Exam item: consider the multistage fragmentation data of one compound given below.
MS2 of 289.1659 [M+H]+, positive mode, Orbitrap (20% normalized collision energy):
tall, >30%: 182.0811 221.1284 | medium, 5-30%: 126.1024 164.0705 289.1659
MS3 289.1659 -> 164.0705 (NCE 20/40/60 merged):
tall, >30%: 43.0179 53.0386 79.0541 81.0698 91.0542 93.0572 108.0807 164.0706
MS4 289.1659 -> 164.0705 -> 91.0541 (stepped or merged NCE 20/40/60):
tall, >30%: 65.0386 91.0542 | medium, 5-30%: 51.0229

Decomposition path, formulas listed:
C15H21N4O2+ -(C6H11N3)-> C9H10NO2+
FORMULA: C15H20N4O2
SMILES: CCc1[nH]c(=O)c(C(=O)N(C)CCn2cccn2)cc1C
